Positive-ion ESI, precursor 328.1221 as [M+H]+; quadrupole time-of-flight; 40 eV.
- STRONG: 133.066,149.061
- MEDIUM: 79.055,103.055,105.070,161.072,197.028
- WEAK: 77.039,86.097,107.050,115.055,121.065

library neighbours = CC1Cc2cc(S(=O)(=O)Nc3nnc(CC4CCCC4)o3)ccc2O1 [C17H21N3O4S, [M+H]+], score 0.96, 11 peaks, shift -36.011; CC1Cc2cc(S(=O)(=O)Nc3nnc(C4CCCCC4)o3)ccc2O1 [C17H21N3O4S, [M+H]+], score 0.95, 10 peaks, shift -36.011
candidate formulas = C10H20Cl2FN7 (+2.1 ppm), C15H21NO5S (+2.4 ppm), C11H20F2N3O4P (-3.4 ppm); 47 CHNOPSFCl formulas within 10 ppm
formula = C15H21NO5S
fragments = 197.028 C9H9O3S+; 133.066 C9H9O+; 105.070 C8H9+; 103.055 C8H7+; 86.097 C5H12N+; 79.055 C6H7+; 77.039 C6H5+
diagnostic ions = 77.039 = phenyl
smiles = S(=O)(=O)(c1ccc2c(c1)CC(C)O2)N(CC(=O)O)C(C)CC
